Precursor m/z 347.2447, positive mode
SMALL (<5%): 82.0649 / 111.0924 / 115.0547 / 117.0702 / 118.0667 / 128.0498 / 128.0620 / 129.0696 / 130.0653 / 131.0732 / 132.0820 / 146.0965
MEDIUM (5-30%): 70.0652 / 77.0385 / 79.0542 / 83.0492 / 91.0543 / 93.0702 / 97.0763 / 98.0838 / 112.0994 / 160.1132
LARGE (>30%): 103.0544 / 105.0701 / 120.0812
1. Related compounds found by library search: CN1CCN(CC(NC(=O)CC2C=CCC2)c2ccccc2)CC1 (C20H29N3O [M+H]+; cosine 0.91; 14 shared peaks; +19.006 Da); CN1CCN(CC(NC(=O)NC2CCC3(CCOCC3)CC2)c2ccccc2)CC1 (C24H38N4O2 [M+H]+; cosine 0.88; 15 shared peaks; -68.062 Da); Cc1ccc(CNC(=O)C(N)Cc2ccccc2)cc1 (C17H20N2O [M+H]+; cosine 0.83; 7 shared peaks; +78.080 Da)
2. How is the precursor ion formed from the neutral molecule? [M+H]+
3. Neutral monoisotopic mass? 346.2369
4. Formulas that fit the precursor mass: C19H30N4O2 (+1.6 ppm), C18H35ClN2O2 (-3.7 ppm), C18H34O6 (+5.4 ppm), C12H27FN10O (+6.0 ppm); 17 CHNOPSFCl formulas within 10 ppm
5. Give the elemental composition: C19H30N4O2
6. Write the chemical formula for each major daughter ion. 120.0812 C8H10N+, 105.0701 C8H9+, 103.0544 C8H7+, 91.0543 C7H7+, 77.0385 C6H5+
7. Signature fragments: 91.0543 = benzyl/tropylium; 77.0385 = phenyl
8. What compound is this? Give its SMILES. CN1CCN(CC(NC(=O)NCC2CCOC2)c2ccccc2)CC1
9. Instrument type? Bruker timsTOF Pro 2
10. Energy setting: 60 eV
11. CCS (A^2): 187.1
